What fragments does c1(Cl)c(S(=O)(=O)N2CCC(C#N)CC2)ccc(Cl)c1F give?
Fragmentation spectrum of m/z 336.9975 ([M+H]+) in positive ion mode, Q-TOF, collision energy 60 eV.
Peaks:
82.065 | 25;
83.073 | 23;
109.076 | 100;
127.983 | 56;
142.945 | 27;
150.952 | 27;
162.952 | 71
